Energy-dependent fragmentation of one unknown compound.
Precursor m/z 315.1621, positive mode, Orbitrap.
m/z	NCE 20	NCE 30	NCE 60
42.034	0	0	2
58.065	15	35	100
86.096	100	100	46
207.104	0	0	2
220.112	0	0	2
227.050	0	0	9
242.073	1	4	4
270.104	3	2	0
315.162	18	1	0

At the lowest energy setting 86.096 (C5H12N+) is the base peak; at the highest, 58.065 (C3H8N+) is.
- Identify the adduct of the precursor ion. [M+H]+
- Assigned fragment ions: 86.096 C5H12N+, 58.065 C3H8N+
- Determine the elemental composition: C19H23ClN2
- Library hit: clomipramine
- Structure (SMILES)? CN(C)CCCN1c2ccccc2CCc2ccc(Cl)cc21
